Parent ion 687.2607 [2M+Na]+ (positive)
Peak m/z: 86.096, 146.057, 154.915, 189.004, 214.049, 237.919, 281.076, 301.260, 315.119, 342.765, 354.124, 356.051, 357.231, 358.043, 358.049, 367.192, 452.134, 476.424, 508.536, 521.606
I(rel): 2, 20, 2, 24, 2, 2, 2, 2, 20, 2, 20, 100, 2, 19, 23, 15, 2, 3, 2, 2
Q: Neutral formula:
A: C15H19F3N2O3
Q: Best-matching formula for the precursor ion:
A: C30H38F6N4NaO6+
Q: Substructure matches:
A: amide, phenol, benzene ring, trifluoromethyl
Q: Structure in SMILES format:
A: CNC(=O)C(CC(C)C)NC(=O)c1ccc(C(F)(F)F)cc1O
Q: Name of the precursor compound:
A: 2-{[2-hydroxy-4-(trifluoromethyl)phenyl]formamido}-N,4-dimethylpentanamide
Q: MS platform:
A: Bruker timsTOF Pro 2
Q: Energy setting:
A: stepped 20/40/60 eV
Q: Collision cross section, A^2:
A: 260.2
